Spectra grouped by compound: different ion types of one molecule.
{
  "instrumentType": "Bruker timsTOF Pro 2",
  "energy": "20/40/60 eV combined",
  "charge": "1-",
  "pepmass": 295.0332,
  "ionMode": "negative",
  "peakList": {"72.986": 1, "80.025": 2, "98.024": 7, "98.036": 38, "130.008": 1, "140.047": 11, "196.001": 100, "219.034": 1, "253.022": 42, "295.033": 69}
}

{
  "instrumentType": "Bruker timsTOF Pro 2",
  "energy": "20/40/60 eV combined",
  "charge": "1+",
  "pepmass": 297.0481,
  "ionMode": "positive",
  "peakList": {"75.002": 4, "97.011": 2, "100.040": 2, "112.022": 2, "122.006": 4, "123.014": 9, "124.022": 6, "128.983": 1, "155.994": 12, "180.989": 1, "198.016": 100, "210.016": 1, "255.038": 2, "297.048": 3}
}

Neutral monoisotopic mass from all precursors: 296.0405 from 295.0332 as [M-H]-; 296.0408 from 297.0481 as [M+H]+.
1. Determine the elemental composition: C11H12N4O2S2
2. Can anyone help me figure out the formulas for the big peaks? from the [M+H]+ precursor, 198.016 C7H8N3S2+
3. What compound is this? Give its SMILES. CC(=O)NCC(=O)Nc1nc(-c2sccc2C)ns1
4. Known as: 2-acetamido-N-[3-(3-methylthiophen-2-yl)-1,2,4-thiadiazol-5-yl]acetamide
